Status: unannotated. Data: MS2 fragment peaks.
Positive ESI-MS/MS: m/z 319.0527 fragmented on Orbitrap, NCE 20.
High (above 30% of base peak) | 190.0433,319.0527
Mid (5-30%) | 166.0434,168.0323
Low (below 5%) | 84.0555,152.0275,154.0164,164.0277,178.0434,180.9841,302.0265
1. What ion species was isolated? [M+H]+
2. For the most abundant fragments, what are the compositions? 190.0433 C9H8N3S+; 168.0323 C7H7ClN3+; 166.0434 C7H8N3S+
3. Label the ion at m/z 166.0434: C7H8N3S+
4. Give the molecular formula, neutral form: C13H11ClN6S
5. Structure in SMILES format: Clc1cnc(NC2CN(c3ncnc4ccsc34)C2)nc1
